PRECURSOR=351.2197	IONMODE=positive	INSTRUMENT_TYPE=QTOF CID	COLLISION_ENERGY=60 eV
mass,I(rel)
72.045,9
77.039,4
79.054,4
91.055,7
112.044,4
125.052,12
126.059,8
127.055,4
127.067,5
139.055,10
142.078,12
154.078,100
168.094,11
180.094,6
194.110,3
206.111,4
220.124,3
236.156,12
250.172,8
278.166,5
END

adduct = [M+H]+
formula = C18H27FN4O2
smiles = CCc1ncnc(N2CCC(C3CCC(C(=O)N(C)C)O3)CC2)c1F
